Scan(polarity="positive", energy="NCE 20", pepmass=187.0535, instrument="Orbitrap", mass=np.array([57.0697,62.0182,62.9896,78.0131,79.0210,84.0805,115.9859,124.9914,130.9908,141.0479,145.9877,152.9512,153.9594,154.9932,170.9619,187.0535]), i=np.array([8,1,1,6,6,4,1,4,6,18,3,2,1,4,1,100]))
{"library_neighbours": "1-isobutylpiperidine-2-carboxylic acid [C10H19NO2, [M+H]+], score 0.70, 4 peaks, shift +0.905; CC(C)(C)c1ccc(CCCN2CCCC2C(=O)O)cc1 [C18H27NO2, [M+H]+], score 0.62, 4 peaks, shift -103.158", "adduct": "[M+H]+", "neutral_mass": "186.0463", "formula": "C7H10N2O2S", "precursor_ion": "C7H11N2O2S+", "neutral_losses": "CH2O2 (formic acid (or H2O + CO)) to 141.0479, C4H8 (butene) to 130.9908", "diagnostic_ions": "57.0697 = butyl cation", "smiles": "CC(C)(C)c1nnc(C(=O)O)s1"}
